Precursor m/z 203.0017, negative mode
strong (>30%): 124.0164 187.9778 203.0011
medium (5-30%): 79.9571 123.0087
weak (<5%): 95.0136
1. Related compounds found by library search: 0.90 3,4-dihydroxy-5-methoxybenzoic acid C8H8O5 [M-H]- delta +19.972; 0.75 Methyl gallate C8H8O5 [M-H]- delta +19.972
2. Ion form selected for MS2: [M-H]-
3. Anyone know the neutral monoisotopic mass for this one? 204.0092
4. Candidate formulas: C5H10F2O2S2 (-0.3 ppm), C9H5N2O2P (+0.6 ppm), C7H8O5S (-1.3 ppm), C5H2F2N4O3 (-2.5 ppm); 5 CHNOPSFCl formulas within 5 ppm
5. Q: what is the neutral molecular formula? C7H8O5S
6. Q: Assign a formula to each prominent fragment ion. 187.9778 C6H4O5S-; 79.9571 O3S-
7. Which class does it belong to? Phenols / Methoxyphenols
8. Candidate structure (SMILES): COc1cc(S(=O)(=O)O)ccc1O
9. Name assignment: 4-hydroxy-3-methoxybenzenesulfonic acid
10. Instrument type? Orbitrap ID-X
11. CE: stepped or merged NCE 20/30/60
